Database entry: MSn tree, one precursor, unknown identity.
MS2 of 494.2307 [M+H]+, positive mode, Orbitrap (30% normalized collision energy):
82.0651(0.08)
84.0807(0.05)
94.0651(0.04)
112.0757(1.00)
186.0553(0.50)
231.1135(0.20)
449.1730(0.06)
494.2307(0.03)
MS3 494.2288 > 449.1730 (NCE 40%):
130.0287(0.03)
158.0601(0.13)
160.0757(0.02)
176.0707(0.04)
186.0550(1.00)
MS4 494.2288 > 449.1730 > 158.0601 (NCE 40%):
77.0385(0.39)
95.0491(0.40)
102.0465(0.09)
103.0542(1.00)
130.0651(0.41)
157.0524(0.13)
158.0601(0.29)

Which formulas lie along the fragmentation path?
C28H28N7O2+ -(C2H7N)-> C26H21N6O2+ -(C16H13N5O)-> C10H8NO+
FORMULA: C28H27N7O2
NAME: JNK-IN-7
SMILES: CN(C)CC=CC(=O)Nc1cccc(C(=O)Nc2ccc(Nc3nccc(-c4cccnc4)n3)cc2)c1
